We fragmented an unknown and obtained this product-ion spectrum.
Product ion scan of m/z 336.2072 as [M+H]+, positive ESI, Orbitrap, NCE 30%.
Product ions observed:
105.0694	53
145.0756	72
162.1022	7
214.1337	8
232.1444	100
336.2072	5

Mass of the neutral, [M+H]+ basis: 336.2072 - 1.0073 = 335.1999 Da
Searched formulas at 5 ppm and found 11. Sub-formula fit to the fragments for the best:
C21H25N3O +0.5 ppm, 100%
C11H23F2N9O +1.7 ppm, 67%
C18H26FN3O2 -2.9 ppm, 100%
Fragment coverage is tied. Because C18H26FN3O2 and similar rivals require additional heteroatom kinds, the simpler C21H25N3O is chosen (+0.5 ppm; RDBE 11).
Interpreting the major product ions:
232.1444 C13H18N3O+, loss of C8H8
214.1337 C13H16N3+, loss of C8H10O
162.1022 C9H12N3+, loss of C12H14O
145.0756 C9H9N2+, loss of C12H17NO
105.0694 C8H9+, loss of C13H17N3O
Give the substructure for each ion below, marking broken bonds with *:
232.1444 *n1c(CCNC(=O)C(C)C)nc2ccccc21
162.1022 *NCCc1nc2ccccc2n1*
105.0694 *C(C)c1ccccc1
Answer: C21H25N3O, CC(C)C(=O)NCCc1nc2ccccc2n1C(C)c1ccccc1
